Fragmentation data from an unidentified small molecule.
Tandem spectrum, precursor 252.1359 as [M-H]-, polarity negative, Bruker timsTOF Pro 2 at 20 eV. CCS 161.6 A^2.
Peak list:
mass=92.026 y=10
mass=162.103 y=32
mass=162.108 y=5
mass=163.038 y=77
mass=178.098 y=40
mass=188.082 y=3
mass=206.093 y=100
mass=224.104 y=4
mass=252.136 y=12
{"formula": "C12H19N3O3", "name": "ethyl 2,3-dimethyl-2-[(1H-pyrazol-3-yl)formamido]butanoate", "smiles": "CCOC(=O)C(C)(NC(=O)c1cc[nH]n1)C(C)C"}
